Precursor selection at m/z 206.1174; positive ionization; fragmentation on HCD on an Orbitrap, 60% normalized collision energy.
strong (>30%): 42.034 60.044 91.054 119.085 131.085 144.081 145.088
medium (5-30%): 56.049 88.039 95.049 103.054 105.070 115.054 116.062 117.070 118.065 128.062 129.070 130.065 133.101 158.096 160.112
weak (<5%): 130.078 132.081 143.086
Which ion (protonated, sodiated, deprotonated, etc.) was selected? [M+H]+. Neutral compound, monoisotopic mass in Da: 205.1103. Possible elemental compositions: C12H15NO2 (-0.8 ppm), C7H16ClN5 (+3.4 ppm), C5H15N7S (-4.1 ppm). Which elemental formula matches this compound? C12H15NO2. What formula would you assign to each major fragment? 131.085 C10H11+; 119.085 C9H11+; 91.054 C7H7+; 60.044 C2H6NO+; 42.034 C2H4N+. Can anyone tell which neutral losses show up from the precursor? C2H5NO2 (glycine) to 131.085. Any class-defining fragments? 91.054 = benzyl/tropylium. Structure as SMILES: Cc1cccc2c1CCN(CC(=O)O)C2.
